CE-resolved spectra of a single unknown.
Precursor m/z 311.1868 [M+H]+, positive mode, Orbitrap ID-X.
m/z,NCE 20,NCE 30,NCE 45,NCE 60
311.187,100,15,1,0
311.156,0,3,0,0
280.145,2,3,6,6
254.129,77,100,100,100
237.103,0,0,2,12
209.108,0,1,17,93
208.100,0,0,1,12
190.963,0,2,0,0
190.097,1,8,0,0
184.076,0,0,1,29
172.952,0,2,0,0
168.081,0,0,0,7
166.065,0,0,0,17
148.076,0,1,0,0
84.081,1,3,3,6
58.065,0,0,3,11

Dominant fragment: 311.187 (C18H23N4O+) at low energy, 254.129 (C15H16N3O+) at high energy.
1. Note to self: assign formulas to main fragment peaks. 254.129 C15H16N3O+; 237.103 C15H13N2O+; 209.108 C14H13N2+; 208.100 C14H12N2+; 166.065 C12H8N+; 58.065 C3H8N+
2. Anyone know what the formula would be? C18H22N4O
3. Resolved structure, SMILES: Cc1ccccc1-c1cc(N2CCN(C)CC2)ncc1C(N)=O
